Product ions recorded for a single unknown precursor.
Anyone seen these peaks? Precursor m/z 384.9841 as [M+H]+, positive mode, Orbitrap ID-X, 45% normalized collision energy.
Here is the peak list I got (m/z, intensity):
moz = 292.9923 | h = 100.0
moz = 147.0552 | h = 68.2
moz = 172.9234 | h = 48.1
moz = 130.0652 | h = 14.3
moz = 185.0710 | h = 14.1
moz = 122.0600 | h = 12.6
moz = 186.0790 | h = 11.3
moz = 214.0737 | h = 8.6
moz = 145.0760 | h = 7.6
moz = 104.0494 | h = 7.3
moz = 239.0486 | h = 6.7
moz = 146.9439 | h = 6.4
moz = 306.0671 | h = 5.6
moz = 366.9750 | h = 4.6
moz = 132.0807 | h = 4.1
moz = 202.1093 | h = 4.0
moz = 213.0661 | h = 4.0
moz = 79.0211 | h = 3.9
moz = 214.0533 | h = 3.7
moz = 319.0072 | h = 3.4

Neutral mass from [M+H]+: 384.9841 - 1.0073 = 383.9768 Da.
The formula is C14H13BrN2O4S (-2.9 ppm, RDBE 9).
Diagnostic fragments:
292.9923 C12H10BrN2O2+, loss of C2H4O2S
214.0737 C12H10N2O2+, loss of C2H4BrO2S
186.0790 C11H10N2O+, loss of C3H4BrO3S
185.0710 C11H9N2O+, loss of C3H5BrO3S
172.9234 C5H2BrO2+, loss of C9H12N2O2S
147.0552 C8H7N2O+, loss of C6H7BrO3S
145.0760 C9H9N2+, loss of C5H5BrO4S
130.0652 C9H8N+, loss of C5H6BrNO4S
122.0600 C7H8NO+, loss of C7H6BrNO3S
Cleaved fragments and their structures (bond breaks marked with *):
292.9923 *CN(*)c1cccc(NC(=O)c2ccc(Br)o2)c1
172.9234 *C(=O)c1ccc(Br)o1
122.0600 *C(=O)Nc1cccc(*)c1
The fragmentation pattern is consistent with O=C(Nc1cccc(N2CCCS2(=O)=O)c1)c1ccc(Br)o1, formula C14H13BrN2O4S.
